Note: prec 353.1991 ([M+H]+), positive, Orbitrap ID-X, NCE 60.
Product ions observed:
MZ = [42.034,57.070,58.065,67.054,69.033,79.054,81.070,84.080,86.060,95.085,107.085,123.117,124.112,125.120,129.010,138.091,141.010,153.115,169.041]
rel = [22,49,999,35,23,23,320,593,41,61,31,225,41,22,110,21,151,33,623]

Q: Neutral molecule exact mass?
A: 352.1918
Q: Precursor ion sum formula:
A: C19H30ClN2O2+
Q: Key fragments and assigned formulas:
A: 169.041 C9H10ClO+; 123.117 C9H15+; 84.080 C5H10N+; 81.070 C6H9+; 58.065 C3H8N+
Q: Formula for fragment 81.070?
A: C6H9+
Q: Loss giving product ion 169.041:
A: C10H20N2O
Q: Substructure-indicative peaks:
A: 84.080 = tetrahydropyridinium (piperidine type), 57.070 = butyl cation
Q: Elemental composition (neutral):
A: C19H29ClN2O2
Q: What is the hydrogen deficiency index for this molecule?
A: 6
Q: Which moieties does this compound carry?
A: amide, secondary amine, benzene ring, piperidine, aryl chloride
Q: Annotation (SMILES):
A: CC1(C)CC(NC(=O)C(C)(C)Oc2ccc(Cl)cc2)CC(C)(C)N1
Q: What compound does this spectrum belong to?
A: 2-(4-chlorophenoxy)-2-methyl-N-(2,2,6,6-tetramethylpiperidin-4-yl)propanamide
